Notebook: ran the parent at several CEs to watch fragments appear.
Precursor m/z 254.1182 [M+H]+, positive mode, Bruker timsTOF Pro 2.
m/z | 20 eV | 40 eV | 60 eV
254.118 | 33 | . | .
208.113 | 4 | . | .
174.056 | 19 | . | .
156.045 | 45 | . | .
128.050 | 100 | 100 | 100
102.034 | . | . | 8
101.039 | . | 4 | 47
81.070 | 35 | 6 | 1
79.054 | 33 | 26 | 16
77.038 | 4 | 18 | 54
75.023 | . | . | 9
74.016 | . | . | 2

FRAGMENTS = 174.056 C10H8NO2+, 156.045 C10H6NO+, 128.050 C9H6N+, 81.070 C6H9+, 79.054 C6H7+, 77.038 C6H5+
FORMULA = C16H15NO2
SMILES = C1CC1C1(OC(=O)c2nccc3ccccc23)CC1
